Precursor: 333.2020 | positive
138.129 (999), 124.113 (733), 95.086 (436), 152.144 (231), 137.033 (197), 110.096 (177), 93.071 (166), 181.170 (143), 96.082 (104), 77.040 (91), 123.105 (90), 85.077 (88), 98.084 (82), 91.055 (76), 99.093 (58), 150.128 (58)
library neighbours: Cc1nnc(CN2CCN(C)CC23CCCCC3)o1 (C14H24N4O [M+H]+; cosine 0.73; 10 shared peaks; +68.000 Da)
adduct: [M+H]+
candidate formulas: C16H32N2OS2 (-2.7 ppm), C14H23F3N6 (+3.3 ppm), C8H26ClFN10O (-4.9 ppm), C15H28F4O3 (-8.2 ppm); 27 CHNOPSFCl formulas within 10 ppm
formula: C14H23F3N6
precursor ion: C14H24F3N6+
groups: tertiary amine, piperazine, trifluoromethyl
smiles: CN1CCN(Cc2nnnn2CC(F)(F)F)C2(CCCCC2)C1
instrument: Bruker timsTOF Pro 2
collision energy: 60 eV
ccs: 171.5
